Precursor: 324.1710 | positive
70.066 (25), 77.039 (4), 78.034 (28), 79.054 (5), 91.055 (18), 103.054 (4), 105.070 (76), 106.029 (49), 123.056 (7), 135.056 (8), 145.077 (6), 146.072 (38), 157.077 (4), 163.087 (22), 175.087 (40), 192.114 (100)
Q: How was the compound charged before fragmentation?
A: [M+H]+
Q: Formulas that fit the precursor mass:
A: C19H21N3O2 (+1.1 ppm), C16H25ClF3N (+3.0 ppm), C18H26ClNO2 (-4.6 ppm), C16H25N3O2S (-9.4 ppm); 29 CHNOPSFCl formulas within 10 ppm
Q: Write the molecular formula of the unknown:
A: C19H21N3O2
Q: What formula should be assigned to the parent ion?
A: C19H22N3O2+
Q: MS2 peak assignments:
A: 192.114 C10H14N3O+; 106.029 C6H4NO+; 105.070 C8H9+
Q: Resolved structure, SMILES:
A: O=C(NC1CCN(C(=O)CCc2ccccc2)C1)c1ccccn1
Q: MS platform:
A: Bruker timsTOF Pro 2
Q: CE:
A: 40 eV
Q: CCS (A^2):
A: 176.4
